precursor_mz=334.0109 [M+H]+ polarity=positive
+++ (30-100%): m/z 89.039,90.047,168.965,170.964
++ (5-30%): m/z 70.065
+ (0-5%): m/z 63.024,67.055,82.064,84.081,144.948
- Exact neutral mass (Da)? 333.0034
- Elemental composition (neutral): C12H16BrNO3S
- Total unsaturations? 5
- Can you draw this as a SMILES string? Cc1cc(Br)cc(S(=O)(=O)N2CCCC2CO)c1
- Instrument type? Bruker timsTOF Pro 2
- CE: 60 eV
- CCS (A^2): 162.9
